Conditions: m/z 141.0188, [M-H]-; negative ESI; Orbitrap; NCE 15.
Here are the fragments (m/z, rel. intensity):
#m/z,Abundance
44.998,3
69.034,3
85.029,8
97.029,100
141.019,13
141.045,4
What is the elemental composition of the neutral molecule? C6H6O4. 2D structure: O=C(O)C=CC=CC(=O)O. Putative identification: trans,trans-Muconic acid.
